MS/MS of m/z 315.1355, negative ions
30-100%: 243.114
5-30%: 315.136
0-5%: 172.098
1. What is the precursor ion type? [M-H]-
2. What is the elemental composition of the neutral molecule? C17H20N2O4
3. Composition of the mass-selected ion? C17H19N2O4-
4. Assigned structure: O=C(O)CCN(C(=O)c1ccc2[nH]ccc2c1)C1CCOCC1
5. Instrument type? Bruker timsTOF Pro 2
6. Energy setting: 20 eV
7. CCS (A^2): 177.6
